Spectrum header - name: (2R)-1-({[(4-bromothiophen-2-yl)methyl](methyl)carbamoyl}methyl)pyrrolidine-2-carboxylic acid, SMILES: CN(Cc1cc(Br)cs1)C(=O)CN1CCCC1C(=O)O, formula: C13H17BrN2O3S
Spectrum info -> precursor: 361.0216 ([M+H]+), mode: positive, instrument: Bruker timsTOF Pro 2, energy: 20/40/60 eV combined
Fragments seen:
m=70.0662 i=3 = C4H8N+
m=82.0658 i=9 = C5H8N+
m=96.0033 i=7 = C5H4S+
m=100.0764 i=40 = C5H10NO+
m=128.0713 i=76 = C6H10NO2+
m=174.9216 i=100 = C5H4BrS+
m=185.0928 i=12 = C8H13N2O3+
m=315.0162 i=43 = C12H16BrN2OS+
m=361.0229 i=39 = C13H18BrN2O3S+
CCS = 173.3
